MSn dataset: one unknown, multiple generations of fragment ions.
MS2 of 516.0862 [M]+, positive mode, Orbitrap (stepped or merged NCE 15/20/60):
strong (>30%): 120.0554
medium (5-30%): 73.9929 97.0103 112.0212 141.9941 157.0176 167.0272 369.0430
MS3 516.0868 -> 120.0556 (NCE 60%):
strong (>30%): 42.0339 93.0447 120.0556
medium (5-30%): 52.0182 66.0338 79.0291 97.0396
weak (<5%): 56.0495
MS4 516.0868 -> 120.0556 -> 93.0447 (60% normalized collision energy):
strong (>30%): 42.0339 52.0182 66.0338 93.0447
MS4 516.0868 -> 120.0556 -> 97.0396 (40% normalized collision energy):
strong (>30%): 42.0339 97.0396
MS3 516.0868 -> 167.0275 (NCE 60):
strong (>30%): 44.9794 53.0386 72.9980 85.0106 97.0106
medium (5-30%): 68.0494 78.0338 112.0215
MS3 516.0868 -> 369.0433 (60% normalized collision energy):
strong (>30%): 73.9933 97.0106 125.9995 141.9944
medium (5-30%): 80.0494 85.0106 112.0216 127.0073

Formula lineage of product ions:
C19H18N9O5S2+ -(C13H12N6O5S2)-> C6H6N3+ -(CHN)-> C5H5N2+
C19H18N9O5S2+ -(C12H11N7O4S)-> C7H7N2OS+
C19H18N9O5S2+ -(C7H5N3O)-> C12H13N6O4S2+
Which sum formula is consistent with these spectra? C19H18N9O5S2+
Predicted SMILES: C(C1=C(C(=O)O)N2C(=O)C(NC(=O)C(=NOC)c3nsc(N)n3)C2SC1)[n+]1ccn2ncccc21
Name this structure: Cefozopran
